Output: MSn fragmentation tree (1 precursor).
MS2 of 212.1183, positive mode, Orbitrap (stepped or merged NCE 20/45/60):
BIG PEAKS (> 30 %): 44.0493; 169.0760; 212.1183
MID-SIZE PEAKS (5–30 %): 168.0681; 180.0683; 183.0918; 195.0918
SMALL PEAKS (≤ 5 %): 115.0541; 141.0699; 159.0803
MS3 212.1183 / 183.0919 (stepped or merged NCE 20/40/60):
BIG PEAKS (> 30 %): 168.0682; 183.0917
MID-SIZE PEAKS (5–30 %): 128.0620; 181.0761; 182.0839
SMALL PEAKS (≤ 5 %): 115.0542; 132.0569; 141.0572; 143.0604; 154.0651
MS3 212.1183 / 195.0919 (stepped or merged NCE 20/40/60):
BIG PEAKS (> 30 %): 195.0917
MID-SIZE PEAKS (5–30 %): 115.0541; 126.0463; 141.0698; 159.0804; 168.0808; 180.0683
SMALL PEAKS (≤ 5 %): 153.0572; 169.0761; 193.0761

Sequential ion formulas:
C13H14N3+, minus CH3N gives C12H11N2+
C13H14N3+, minus H3N gives C13H11N2+
adduct: [M+H]+
formula: C13H13N3
class: Benzazepines
name: Varenicline
smiles: c1cnc2cc3c(cc2n1)C1CNCC3C1
